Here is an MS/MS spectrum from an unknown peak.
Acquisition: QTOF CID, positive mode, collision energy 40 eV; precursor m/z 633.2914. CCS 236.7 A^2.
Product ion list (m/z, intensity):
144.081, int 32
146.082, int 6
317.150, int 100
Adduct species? [2M+H]+. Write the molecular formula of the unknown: C17H20N2O4. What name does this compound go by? 2-{4-[2-(1-methyl-1H-indol-3-yl)acetyl]morpholin-2-yl}acetic acid. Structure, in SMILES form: Cn1cc(CC(=O)N2CCOC(CC(=O)O)C2)c2ccccc21.
